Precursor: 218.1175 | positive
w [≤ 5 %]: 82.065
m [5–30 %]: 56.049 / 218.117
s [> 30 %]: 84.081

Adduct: [M+H]+
Candidate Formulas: C13H15NO2 (-0.3 ppm), C6H15N7S (-3.4 ppm), C8H16ClN5 (+3.7 ppm)
Formula: C13H15NO2
Fragments: 84.081 C5H10N+, 82.065 C5H8N+, 56.049 C3H6N+
Class: Organoheterocyclic compounds > Indolizidines
Np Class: Alkaloids; Lysine alkaloids
Smiles: C1CCCC2N1C1C=CC3=CC(=O)OC32C1
Name: Securinine
Reported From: Flueggea suffruticosa, Flueggea virosa, Margaritaria indica, among others
Instrument: Orbitrap ID-X
Collision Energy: NCE 45%
